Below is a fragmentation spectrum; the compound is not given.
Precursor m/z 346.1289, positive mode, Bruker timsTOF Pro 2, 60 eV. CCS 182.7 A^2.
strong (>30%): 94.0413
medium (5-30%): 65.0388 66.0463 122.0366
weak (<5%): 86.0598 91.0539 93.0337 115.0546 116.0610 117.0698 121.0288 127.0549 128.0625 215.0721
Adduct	[M+H]+
Neutral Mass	345.1212
Fragments	122.0366 C7H6O2+, 94.0413 C6H6O+, 65.0388 C5H5+
Formula	C18H19NO6
Smiles	Cc1oc(C(=O)N2CCOCC2C(=O)O)cc1COc1ccccc1
